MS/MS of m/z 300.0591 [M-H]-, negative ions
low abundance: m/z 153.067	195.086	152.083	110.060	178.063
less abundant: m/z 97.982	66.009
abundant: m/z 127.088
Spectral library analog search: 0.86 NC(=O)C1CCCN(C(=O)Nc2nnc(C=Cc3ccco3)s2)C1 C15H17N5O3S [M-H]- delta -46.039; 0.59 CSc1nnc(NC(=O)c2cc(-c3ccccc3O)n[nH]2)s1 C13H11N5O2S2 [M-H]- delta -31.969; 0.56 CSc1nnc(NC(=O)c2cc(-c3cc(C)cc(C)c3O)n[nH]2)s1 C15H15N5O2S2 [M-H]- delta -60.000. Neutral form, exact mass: 301.0667. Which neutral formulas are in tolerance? C15H9F2N3O2 (+0.3 ppm), C10H15N5O2S2 (-1.1 ppm), C10H12F5N3S (-2.8 ppm), C10H9F6N3O (+4.6 ppm), C11H5F2N9 (+9.2 ppm); 52 CHNOPSFCl formulas within 10 ppm. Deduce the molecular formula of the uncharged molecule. C10H15N5O2S2. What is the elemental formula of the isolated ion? C10H14N5O2S2-. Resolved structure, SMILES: CSc1nsc(NC(=O)N2CCCC(C(N)=O)C2)n1. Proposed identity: N1-[3-(methylsulfanyl)-1,2,4-thiadiazol-5-yl]piperidine-1,3-dicarboxamide. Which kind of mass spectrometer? Bruker timsTOF Pro 2. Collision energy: 60 eV. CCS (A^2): 168.5.
